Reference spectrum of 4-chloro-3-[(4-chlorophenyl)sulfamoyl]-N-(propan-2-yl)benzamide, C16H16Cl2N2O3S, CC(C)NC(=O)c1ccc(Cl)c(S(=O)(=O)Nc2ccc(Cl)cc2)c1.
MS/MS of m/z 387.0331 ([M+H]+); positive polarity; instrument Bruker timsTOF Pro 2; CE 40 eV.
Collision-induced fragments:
+++, >30%:
127.019 / 126.011 [C6H5ClN+]
++, 5-30%:
197.061 / 155.014 / 99.000
